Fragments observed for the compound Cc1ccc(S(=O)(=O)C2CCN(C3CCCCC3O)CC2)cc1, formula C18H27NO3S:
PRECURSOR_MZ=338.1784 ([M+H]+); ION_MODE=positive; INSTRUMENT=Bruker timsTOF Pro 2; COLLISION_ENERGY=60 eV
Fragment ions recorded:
<pre>
77.0389	20
79.0545	48
81.0702	77
82.0656	25
84.0813	61
93.0698	9
94.0653	16
96.0810	34
103.0546	11
108.0813	11
110.0969	26
122.0969	33
124.1126	100
136.1122	16
150.1281	36
164.1442	38
</pre>
